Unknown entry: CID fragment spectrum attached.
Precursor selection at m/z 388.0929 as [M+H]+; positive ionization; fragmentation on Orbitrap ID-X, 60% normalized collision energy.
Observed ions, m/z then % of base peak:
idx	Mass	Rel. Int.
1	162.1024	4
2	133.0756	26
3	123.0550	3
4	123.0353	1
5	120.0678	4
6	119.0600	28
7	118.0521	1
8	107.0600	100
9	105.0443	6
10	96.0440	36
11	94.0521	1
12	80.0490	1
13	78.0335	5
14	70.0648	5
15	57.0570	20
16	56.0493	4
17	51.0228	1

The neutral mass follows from [M+H]+ as 388.0929 - 1.0073 = 387.0856 Da.
Formula: C16H16F3N3O3S, -2.1 ppm, RDBE 9 (one of 85 candidates at 5 ppm).
What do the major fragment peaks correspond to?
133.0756 C8H9N2+, loss of C8H8F3NO3S
120.0678 C7H8N2+, loss of C9H9F3NO3S
119.0600 C7H7N2+, loss of C9H10F3NO3S
107.0600 C6H7N2+, loss of C10H10F3NO3S
105.0443 C6H5N2+, loss of C10H12F3NO3S
78.0335 C5H4N+, loss of C11H13F3N2O3S
70.0648 C4H8N+, loss of C12H9F3N2O3S
57.0570 C3H7N+, loss of C13H10F3N2O3S
56.0493 C3H6N+, loss of C13H11F3N2O3S
Hence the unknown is CN(C1CN(c2ccccn2)C1)S(=O)(=O)c1ccccc1OC(F)(F)F, corresponding to C16H16F3N3O3S.
